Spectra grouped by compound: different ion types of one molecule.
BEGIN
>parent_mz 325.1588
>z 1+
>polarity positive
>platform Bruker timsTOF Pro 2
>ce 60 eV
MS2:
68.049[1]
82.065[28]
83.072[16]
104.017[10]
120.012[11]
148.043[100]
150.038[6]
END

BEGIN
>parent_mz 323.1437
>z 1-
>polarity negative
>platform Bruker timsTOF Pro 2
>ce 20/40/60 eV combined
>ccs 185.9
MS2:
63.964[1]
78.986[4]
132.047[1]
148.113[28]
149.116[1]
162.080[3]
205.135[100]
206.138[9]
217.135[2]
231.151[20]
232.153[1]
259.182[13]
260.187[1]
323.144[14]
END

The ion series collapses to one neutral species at 324.1515 from 325.1588 as [M+H]+; 324.1510 from 323.1437 as [M-H]-.
formula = C16H24N2O3S
fragments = from the [M+H]+ precursor, 148.043 C5H10NO2S+; 120.012 C3H6NO2S+; 104.017 C3H6NOS+; 83.072 C5H9N+; 82.065 C5H8N+
smiles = CCCCc1ccc(NC(=O)CN2CCS(=O)(=O)CC2)cc1
name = N-(4-butylphenyl)-2-(1,1-dioxo-1lambda6-thiomorpholin-4-yl)acetamide
